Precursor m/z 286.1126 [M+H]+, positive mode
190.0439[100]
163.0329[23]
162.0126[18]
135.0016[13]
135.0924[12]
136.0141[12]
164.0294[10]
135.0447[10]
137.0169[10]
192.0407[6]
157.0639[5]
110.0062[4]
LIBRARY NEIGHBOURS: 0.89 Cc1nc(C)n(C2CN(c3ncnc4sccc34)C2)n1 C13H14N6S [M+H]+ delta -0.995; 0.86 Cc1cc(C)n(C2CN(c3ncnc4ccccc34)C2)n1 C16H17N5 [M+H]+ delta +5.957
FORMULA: C14H15N5S
SMILES: Cc1cc(C)n(C2CN(c3ncnc4sccc34)C2)n1
NAME: 3,5-dimethyl-1-(1-{thieno[2,3-d]pyrimidin-4-yl}azetidin-3-yl)-1H-pyrazole
INSTRUMENT: Bruker timsTOF Pro 2
COLLISION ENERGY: 40 eV
CCS: 167.4
